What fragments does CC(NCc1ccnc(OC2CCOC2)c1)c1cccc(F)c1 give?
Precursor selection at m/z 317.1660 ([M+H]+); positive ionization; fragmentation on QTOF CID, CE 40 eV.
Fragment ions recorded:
77.0386 0.09 / 80.0495 0.09 / 96.0443 0.05 / 103.0545 0.60 / 108.0446 0.13 / 109.0766 0.03 / 123.0608 1.00 / 125.0712 0.29 / 165.1023 0.03 / 195.1132 0.02
Ion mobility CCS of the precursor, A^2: 184.9
